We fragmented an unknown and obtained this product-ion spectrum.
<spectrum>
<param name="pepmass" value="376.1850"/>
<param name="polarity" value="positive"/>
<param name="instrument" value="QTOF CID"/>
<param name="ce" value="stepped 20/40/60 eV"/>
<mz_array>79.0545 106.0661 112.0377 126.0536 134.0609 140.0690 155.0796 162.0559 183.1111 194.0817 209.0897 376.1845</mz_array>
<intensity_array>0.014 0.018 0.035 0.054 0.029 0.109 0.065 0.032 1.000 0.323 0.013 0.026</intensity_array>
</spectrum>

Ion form [M+H]+; neutral M computed as 376.1850 - 1.0073 = 375.1777.
Accurate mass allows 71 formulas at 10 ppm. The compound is C17H24F3N3O3 (+2.0 ppm, 6 rings plus double bonds).
Annotated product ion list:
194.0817 C10H12NO3+, loss of C7H13F3N2
183.1111 C7H14F3N2+, loss of C10H11NO3
155.0796 C5H10F3N2+, loss of C12H15NO3
140.0690 C5H9F3N+, loss of C12H16N2O3
126.0536 C4H7F3N+, loss of C13H18N2O3
112.0377 C3H5F3N+, loss of C14H20N2O3
All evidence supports C17H24F3N3O3 with the connectivity CCc1[nH]c(C(=O)N2CCCN(CC(F)(F)F)CC2)c(C)c1C(=O)OC.
Remember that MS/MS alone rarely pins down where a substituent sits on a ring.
